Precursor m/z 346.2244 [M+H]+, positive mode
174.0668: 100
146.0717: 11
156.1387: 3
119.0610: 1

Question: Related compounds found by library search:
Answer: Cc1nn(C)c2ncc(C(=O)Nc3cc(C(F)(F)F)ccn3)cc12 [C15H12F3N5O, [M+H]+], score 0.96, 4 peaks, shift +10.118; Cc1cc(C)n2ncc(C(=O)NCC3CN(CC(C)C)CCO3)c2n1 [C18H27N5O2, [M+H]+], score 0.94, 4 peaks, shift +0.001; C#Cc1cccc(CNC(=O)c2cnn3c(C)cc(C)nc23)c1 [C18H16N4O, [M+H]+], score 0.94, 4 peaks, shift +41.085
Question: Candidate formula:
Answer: C18H27N5O2
Question: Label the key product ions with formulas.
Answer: 174.0668 C9H8N3O+, 146.0717 C8H8N3+
Question: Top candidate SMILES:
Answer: Cc1nn(C)c2ncc(C(=O)NCC3CN(CC(C)C)CCO3)cc12
Question: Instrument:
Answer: Bruker timsTOF Pro 2
Question: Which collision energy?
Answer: 40 eV
Question: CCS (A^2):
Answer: 195.4
